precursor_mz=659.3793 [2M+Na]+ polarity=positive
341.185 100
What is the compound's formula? C18H26N2O3. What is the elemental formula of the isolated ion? C36H52N4NaO6+. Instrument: Bruker timsTOF Pro 2. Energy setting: 20 eV. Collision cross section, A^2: 254.7.
